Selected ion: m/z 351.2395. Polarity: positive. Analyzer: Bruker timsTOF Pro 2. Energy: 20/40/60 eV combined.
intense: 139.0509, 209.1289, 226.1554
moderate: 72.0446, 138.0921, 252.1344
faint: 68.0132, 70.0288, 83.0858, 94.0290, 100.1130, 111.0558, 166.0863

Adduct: [M+H]+
Formula: C18H30N4O3
Name: N-{2-[(cyclohexylcarbamoyl)amino]ethyl}-3-(pentan-3-yl)-1,2-oxazole-5-carboxamide
Smiles: CCC(CC)c1cc(C(=O)NCCNC(=O)NC2CCCCC2)on1
